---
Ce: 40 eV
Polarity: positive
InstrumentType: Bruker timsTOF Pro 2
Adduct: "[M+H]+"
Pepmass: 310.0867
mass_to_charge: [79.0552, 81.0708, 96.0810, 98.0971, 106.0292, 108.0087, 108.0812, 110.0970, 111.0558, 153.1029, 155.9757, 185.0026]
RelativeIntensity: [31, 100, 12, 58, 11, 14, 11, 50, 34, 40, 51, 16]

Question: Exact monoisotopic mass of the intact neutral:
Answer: 309.0783
Question: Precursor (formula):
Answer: C13H16N3O4S+
Question: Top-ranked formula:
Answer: C13H15N3O4S
Question: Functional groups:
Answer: lactam; nitrile; sulfonamide; piperazine; furan
Question: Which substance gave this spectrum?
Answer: 5-[(3-oxo-decahydroquinoxalin-1-yl)sulfonyl]furan-2-carbonitrile
Question: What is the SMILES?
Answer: N#Cc1ccc(S(=O)(=O)N2CC(=O)NC3CCCCC32)o1
